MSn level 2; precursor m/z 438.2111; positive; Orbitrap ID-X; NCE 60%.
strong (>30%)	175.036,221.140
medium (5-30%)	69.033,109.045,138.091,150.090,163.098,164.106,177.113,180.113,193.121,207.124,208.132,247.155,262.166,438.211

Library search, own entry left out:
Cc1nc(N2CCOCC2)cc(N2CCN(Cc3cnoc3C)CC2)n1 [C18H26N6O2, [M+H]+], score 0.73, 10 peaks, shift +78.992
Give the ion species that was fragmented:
[M+H]+
Formula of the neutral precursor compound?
C21H26F3N5O2
MS2 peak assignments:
247.155 C13H19N4O+; 221.140 C11H17N4O+; 207.124 C10H15N4O+; 177.113 C9H13N4+; 175.036 C8H6F3O+
Q: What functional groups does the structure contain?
tertiary amine, benzene ring, piperazine, morpholine, pyrimidine, trifluoromethyl
Elucidated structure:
Cc1nc(N2CCOCC2)cc(N2CCN(Cc3ccc(OC(F)(F)F)cc3)CC2)n1
